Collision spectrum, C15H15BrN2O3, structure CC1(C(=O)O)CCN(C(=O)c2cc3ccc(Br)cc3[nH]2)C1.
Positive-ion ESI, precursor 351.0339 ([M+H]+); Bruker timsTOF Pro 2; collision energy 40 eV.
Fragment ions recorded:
#m/z,Relative intensity
221.956,100
166.949,17
84.081,17
193.961,12
130.086,11
112.076,8
129.076,4
112.085,3
